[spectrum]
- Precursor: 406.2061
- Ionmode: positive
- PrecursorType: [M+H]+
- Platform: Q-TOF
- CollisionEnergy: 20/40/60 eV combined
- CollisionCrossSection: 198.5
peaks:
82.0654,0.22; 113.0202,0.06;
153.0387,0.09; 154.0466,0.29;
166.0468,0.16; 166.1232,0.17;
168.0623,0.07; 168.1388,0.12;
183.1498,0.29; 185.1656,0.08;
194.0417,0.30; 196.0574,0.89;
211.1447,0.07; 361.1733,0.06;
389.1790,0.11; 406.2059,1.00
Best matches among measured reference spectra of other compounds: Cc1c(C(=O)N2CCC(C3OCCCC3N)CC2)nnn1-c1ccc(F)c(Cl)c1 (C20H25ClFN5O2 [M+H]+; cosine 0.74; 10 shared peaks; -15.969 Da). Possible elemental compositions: C17H34F3NO2S2 (+1.3 ppm), C20H25F2N5O2 (+2.9 ppm), C17H29F2N5O2S (-5.4 ppm); 86 CHNOPSFCl formulas within 10 ppm. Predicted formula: C20H25F2N5O2. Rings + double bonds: 10. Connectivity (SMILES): C1CCOC(C2CCN(C(=O)c3nnn(-c4ccc(F)c(F)c4)c3C)CC2)C1N.
